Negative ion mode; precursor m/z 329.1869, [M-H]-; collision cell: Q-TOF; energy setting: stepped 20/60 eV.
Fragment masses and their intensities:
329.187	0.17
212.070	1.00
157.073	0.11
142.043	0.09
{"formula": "C19H26N2O3", "smiles": "COc1ccc2cc(CNC(=O)N(CC(C)O)C(C)C)ccc2c1"}
